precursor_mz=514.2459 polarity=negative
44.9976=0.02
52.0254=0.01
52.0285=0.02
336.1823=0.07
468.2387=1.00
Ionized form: [M+HCOO]-
What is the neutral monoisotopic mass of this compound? 469.2478
Formulas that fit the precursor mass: C28H31N5O2 (-0.2 ppm), C25H40FNO2S2 (-1.6 ppm), C19H40ClN5O4S (-2.7 ppm); 55 CHNOPSFCl formulas within 5 ppm
Formula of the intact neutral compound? C28H31N5O2
Formula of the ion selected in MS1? C29H32N5O4-
What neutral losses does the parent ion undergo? CH2O2 (formic acid from the adduct) to 468.2387
Which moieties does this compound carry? lactam, phenol, tertiary amine, aniline nitrogen, benzene ring, pyrrolidine, pyrimidine
Deduced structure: CC1(C)C(=O)N(C2CCc3c(O)cccc32)c2nc(Nc3cccc(CN4CCCC4)c3)ncc21
Which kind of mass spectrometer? Orbitrap ID-X
Which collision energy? NCE 15
